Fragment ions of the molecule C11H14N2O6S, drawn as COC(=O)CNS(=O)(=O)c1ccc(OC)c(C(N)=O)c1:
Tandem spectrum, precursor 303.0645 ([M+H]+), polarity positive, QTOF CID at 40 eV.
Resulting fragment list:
mass,Relative [%],annotation
95.050,100,
107.037,16,C6H5NO+
122.061,21,C7H8NO+
133.029,12,C8H5O2+
134.024,11,C7H4NO2+
134.037,18,C8H6O2+
135.034,37,
150.056,87,C8H8NO2+
